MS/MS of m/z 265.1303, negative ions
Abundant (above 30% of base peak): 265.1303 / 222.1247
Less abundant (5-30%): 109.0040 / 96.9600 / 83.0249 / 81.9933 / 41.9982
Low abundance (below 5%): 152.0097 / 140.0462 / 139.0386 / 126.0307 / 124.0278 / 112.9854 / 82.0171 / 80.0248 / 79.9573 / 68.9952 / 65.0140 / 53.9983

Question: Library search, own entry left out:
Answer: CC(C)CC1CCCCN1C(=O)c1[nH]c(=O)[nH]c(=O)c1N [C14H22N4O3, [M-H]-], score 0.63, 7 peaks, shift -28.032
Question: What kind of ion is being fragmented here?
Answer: [M-H]-
Question: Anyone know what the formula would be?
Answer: C12H18N4O3
Question: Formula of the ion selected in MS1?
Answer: C12H17N4O3-
Question: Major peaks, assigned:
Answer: 222.1247 C11H16N3O2-, 109.0040 C4HN2O2-, 83.0249 C3H3N2O-, 82.0171 C3H2N2O-, 41.9982 CNO-
Question: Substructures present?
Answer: amide; pyrimidine
Question: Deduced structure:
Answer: CN(C(=O)c1[nH]c(=O)[nH]c(=O)c1N)C1CCCCC1
Question: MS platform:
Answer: Orbitrap ID-X, MSn scans merged into one pseudo-MS2
Question: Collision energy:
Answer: merged NCE 20/40/45/60
